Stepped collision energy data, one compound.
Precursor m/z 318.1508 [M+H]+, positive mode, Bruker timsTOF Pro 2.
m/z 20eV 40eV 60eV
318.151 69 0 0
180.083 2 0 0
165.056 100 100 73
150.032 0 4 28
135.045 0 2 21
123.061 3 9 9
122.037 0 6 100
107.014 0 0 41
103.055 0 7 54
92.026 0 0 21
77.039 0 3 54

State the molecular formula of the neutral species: C18H20FNO3
Annotation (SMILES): COc1ccc(C(=O)N(C)CCc2ccccc2F)c(OC)c1
